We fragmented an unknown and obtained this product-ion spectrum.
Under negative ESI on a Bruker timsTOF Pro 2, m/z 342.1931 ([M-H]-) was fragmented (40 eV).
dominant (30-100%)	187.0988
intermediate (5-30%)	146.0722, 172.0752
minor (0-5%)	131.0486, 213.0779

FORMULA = C18H25N5O2
SMILES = CCC1(CO)CCCN1C(=O)Nc1ccc(-n2nc(C)cc2C)nc1
